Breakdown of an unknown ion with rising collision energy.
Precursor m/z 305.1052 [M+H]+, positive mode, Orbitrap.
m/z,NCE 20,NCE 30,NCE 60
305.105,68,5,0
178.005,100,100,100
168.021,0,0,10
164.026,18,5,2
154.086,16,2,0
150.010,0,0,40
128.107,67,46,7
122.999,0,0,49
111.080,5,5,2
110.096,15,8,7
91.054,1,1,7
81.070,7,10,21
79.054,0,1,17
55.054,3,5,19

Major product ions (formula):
178.005 C9H5ClNO+; 154.086 C8H12NO2+; 150.010 C8H5ClN+; 128.107 C7H14NO+; 110.096 C7H12N+; 81.070 C6H9+; 79.054 C6H7+; 55.054 C4H7+
Write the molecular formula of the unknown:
C16H17ClN2O2
Structure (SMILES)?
O=C(c1cc2ccc(Cl)cc2[nH]1)N1CC(C2CCOC2)C1
